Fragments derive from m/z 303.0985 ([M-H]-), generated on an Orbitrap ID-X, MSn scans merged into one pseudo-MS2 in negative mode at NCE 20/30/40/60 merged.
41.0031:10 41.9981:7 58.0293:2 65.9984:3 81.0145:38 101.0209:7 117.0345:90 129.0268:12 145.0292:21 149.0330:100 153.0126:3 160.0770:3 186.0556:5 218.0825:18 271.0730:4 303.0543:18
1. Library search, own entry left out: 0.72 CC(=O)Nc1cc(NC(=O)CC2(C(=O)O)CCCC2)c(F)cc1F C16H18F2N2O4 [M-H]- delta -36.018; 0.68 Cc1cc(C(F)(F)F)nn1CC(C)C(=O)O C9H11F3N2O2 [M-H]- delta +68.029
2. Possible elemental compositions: C15H16N2O5 (-0.5 ppm), C21H14F2 (-1.9 ppm), C11H20F3O4P (+2.1 ppm), C10H17ClN6O3 (+2.3 ppm); 22 CHNOPSFCl formulas within 5 ppm
3. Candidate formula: C15H16N2O5
4. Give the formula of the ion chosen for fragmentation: C15H15N2O5-
5. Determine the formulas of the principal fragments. 271.0730 C14H11N2O4-; 218.0825 C12H12NO3-; 186.0556 C11H8NO2-; 145.0292 C9H5O2-; 117.0345 C8H5O-; 41.9981 CNO-; 41.0031 C2HO-
6. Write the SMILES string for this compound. COC(=O)C1C2c3ccccc3OC1(C)NC(=O)N2C(C)=O
7. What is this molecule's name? (Chimeric precursor selection)
